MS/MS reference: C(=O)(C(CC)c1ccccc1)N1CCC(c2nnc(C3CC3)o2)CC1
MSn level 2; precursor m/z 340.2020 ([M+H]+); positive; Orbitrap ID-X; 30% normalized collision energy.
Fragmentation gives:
major (>30%): 194.1287 [C10H16N3O+] 119.0852 [C9H11+]
moderate (5-30%): 91.0539 [C7H7+]
minor (<5%): 340.2019 [C20H26N3O2+] 109.0756 [C6H9N2+]
